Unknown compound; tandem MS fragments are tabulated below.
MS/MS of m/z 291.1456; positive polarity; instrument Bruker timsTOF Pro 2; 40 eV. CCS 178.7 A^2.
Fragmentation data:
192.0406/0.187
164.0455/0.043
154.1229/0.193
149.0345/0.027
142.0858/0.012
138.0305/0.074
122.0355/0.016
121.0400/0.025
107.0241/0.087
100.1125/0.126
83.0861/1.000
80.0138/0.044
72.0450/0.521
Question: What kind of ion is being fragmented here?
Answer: [M+H]+
Question: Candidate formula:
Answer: C14H18N4O3
Question: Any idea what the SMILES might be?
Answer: N#Cc1cn(CCC(=O)NC2CCCCC2)c(=O)[nH]c1=O
